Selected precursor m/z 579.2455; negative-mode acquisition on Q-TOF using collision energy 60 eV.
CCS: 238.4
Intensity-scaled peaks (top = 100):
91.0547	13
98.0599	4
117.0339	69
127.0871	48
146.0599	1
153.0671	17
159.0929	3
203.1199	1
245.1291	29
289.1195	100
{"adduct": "[2M-H]-", "formula": "C15H18N2O4", "fragments": "289.1195 C15H17N2O4-; 245.1291 C14H17N2O2-; 153.0671 C7H9N2O2-; 127.0871 C6H11N2O-; 117.0339 C8H5O-", "rdbe": "8", "smiles": "CC1(C)C(=O)NCCN1C(=O)Cc1cccc(C(=O)O)c1", "name": "3-[2-(2,2-dimethyl-3-oxopiperazin-1-yl)-2-oxoethyl]benzoic acid"}
